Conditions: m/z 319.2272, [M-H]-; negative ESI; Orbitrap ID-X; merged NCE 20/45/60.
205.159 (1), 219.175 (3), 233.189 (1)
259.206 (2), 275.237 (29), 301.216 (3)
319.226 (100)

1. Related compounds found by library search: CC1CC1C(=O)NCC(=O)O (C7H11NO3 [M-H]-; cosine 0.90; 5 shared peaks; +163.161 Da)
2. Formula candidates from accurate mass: C15H33ClN4O (+0.6 ppm), C20H32O3 (-2.1 ppm), C13H29FN6O2 (+2.7 ppm); 6 CHNOPSFCl formulas within 5 ppm
3. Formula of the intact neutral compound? C20H32O3
4. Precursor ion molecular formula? C20H31O3-
5. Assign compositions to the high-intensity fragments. 275.237 C19H31O-, 219.175 C15H23O-
6. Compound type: Lipids and lipid-like molecules > Prenol lipids > Diterpenoids
7. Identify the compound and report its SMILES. C1(=O)CC2C(C)(C)CCCC2(C)C(CCC(C)CC(=O)O)=C1C
8. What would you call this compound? 5-[(8aS)-2,5,5,8a-tetramethyl-3-oxo-4a,6,7,8-tetrahydro-4H-naphthalen-1-yl]-3-methylpentanoic acid
